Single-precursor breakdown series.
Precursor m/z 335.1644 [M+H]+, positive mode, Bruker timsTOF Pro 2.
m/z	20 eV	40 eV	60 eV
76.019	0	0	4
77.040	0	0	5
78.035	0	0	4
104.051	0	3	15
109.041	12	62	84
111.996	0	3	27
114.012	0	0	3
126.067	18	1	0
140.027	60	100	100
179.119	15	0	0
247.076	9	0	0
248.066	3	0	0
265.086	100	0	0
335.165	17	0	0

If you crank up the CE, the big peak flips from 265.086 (C12H14ClN4O+) to 140.027 (C7H7ClN+).
Question: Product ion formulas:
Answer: 265.086 C12H14ClN4O+, 140.027 C7H7ClN+, 126.067 C5H8N3O+, 111.996 C5H3ClN+, 104.051 C7H6N+
Question: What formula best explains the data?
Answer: C17H23ClN4O
Question: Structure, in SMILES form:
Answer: c1c(C)nn(C(CC)CC)c1C(=O)NC(C)c1ccc(Cl)cn1
